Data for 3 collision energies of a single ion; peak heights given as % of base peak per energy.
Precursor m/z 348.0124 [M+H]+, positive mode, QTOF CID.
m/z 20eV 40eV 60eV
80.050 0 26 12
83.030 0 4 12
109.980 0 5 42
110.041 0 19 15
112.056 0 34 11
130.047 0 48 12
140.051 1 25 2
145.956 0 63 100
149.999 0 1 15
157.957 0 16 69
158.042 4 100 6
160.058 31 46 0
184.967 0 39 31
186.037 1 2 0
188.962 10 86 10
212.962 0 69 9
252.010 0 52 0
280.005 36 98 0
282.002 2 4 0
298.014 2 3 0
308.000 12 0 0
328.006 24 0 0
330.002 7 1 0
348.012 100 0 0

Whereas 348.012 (C13H10Cl2F2N3O2+) is the most intense fragment under gentle conditions, 145.956 (C5H2Cl2N+) prevails under harsh ones.
Major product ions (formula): 328.006 C13H9Cl2FN3O2+, 308.000 C13H8Cl2N3O2+, 160.058 C7H8F2NO+, 158.042 C7H6F2NO+, 149.999 C7HFNO2+, 145.956 C5H2Cl2N+, 130.047 C6H6F2N+, 112.056 C6H7FN+. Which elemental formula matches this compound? C13H9Cl2F2N3O2. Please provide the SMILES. O=C(Nc1ncc(Cl)cc1Cl)c1oc(C2CC2)nc1C(F)F.
